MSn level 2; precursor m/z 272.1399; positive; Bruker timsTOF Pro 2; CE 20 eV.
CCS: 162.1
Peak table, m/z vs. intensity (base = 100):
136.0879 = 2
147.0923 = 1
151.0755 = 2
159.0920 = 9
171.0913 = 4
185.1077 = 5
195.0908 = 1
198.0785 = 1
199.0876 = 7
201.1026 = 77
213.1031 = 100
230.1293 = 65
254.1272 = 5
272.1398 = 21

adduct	[M+H]+
formula	C15H17N3O2
groups	amide; benzene ring; indole
smiles	CC(=O)N1CC(C(=O)Nc2ccc3[nH]c(C)cc3c2)C1
